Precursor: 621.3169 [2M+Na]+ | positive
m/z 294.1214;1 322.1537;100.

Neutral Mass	299.1634
Formula	C17H21N3O2
Smiles	CCc1nnc(CNC(=O)C2(c3ccccc3C)CCC2)o1
Instrument	Bruker timsTOF Pro 2
Collision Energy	40 eV
Ccs	252.0
